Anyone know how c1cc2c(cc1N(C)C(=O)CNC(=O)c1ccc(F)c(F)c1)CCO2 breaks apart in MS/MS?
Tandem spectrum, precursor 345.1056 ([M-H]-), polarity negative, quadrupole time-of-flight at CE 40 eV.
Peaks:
Intense (30-100%):
113.0212 [C6H3F2-]	148.0768 [C9H10NO-]	152.0323 [C8H4F2N-]	196.0219 [C9H4F2NO2-]
Moderate (5-30%):
112.0195 [C8H2N-]	132.0248 [C8H3FN-]	132.0313	141.0163 [C7H3F2O-]	146.0600 [C9H8NO-]	168.0263 [C8H4F2NO-]
Faint (0-5%):
147.0685 [C9H9NO-]
CCS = 174.6
